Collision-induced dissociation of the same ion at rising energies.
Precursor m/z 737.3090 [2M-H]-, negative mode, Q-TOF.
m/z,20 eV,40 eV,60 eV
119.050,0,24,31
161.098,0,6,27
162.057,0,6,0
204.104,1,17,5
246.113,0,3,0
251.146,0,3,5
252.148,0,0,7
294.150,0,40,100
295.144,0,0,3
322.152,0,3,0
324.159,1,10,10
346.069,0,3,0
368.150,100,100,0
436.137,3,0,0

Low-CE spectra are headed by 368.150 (C21H22NO5-); high-CE spectra are headed by 294.150 (C19H20NO2-).
Chemical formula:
C21H23NO5
Structure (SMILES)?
c1ccccc1C1(C(=O)NCc2ccc(OC)c(C(=O)O)c2)CCOCC1
Name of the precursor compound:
2-methoxy-5-{[(4-phenyloxan-4-yl)formamido]methyl}benzoic acid
